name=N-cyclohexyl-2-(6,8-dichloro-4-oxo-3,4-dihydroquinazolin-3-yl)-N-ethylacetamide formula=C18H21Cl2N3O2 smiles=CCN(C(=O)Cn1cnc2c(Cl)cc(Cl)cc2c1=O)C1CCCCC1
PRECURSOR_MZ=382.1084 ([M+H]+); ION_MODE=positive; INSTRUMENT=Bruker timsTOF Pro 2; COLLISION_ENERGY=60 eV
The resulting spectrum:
strong (>30%): 126.128 [C8H16N+] 214.978 [C8H5Cl2N2O+] 199.967 84.081 [C5H10N+]
medium (5-30%): 83.086 [C6H11+] 196.968 [C8H3Cl2N2+] 81.070 [C6H9+] 187.967 79.054 [C6H7+] 98.097 [C6H12N+] 197.952 [C8H2Cl2NO+] 198.983 [C8H5Cl2N2+] 226.980 [C9H5Cl2N2O+] 171.972 159.972 140.144 [C9H18N+]
weak (<5%): 215.962 86.061 [C4H8NO+] 123.996 88.076 [C4H10NO+]
Collision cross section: 192.4
